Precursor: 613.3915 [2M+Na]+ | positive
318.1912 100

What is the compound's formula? C14H25N5O2
Which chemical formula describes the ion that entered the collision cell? C28H50N10NaO4+
MS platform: Bruker timsTOF Pro 2
Collision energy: 20 eV
CCS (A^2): 271.2
